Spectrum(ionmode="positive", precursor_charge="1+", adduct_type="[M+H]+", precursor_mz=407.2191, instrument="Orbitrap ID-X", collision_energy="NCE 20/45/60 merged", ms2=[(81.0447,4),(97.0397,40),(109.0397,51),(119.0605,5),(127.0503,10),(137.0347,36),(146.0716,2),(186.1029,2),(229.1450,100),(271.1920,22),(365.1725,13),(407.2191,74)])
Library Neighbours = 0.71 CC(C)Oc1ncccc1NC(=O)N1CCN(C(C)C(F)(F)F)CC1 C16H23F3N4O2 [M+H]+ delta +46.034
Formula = C22H26N6O2
Precursor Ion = C22H27N6O2+
Fragments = 365.1725 C19H21N6O2+; 271.1920 C16H23N4+; 229.1450 C13H17N4+; 137.0347 C6H5N2O2+; 119.0605 C7H7N2+; 109.0397 C5H5N2O+; 97.0397 C4H5N2O+; 81.0447 C4H5N2+
Rdbe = 13
Smiles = CC(C)n1c(N2CC3CN(C(=O)Cn4ncccc4=O)CC3C2)nc2ccccc21
